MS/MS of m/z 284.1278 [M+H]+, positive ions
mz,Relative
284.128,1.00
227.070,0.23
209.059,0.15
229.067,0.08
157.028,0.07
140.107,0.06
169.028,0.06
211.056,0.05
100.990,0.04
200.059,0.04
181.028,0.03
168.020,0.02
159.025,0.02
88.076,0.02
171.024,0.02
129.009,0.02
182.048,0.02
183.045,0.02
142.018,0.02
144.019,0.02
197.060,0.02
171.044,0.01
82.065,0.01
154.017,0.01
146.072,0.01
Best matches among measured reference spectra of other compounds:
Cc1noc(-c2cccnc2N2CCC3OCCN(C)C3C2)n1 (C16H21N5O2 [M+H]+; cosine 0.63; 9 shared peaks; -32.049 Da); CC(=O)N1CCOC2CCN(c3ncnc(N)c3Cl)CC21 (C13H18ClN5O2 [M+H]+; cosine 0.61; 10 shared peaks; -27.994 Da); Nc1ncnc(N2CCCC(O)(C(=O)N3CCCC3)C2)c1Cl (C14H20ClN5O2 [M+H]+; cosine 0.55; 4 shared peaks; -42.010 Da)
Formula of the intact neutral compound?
C12H18ClN5O
Canonical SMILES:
CN1CCOC2CCN(c3ncnc(N)c3Cl)CC21
MS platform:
Bruker timsTOF Pro 2
Collision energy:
20/40/60 eV combined
Collision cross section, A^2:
157.2
